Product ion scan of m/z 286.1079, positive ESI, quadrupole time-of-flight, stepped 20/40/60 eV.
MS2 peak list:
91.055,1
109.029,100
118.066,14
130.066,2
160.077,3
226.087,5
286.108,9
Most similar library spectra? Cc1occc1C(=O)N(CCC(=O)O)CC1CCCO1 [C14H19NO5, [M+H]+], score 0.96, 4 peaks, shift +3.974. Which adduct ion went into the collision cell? [M+H]+. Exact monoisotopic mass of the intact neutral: 285.1001. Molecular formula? C16H15NO4. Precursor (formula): C16H16NO4+. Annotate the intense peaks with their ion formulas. 226.087 C14H12NO2+, 118.066 C8H8N+, 109.029 C6H5O2+. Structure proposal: O=C(c1ccc(C)o1)N1CC(CC(=O)O)c2ccccc21.
